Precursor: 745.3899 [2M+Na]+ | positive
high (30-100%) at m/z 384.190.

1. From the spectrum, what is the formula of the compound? C19H27N3O4
2. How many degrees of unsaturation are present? 8
3. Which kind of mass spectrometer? Bruker timsTOF Pro 2
4. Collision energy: stepped 20/40/60 eV
5. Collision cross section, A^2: 271.5
